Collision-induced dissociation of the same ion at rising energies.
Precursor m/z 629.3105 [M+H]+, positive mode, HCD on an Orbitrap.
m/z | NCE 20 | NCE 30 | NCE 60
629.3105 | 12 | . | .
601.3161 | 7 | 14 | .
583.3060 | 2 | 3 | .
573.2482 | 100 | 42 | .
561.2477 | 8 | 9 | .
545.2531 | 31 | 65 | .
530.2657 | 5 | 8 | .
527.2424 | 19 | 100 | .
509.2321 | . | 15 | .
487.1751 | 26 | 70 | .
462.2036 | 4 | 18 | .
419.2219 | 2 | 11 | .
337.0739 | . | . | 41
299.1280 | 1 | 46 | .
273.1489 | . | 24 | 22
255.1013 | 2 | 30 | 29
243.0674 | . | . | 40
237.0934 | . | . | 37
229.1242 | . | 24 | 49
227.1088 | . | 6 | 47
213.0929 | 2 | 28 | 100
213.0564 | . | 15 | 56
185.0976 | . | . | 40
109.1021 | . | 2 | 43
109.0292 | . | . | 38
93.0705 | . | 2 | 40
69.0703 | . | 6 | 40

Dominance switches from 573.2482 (C34H37O8+) to 213.0929 (C14H13O2+) across the collision energy range.
Formula: C38H44O8
Smiles: C=C(C)C1CCC2(C)CC1c1c(O)c3c(c(CC=C(C)C)c1O2)OC12C(=CC4CC1C(C)(C)OC2(CC=C(C)C(=O)O)C4=O)C3=O
Name: Gambogellic Acid
Main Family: Clusiaceae
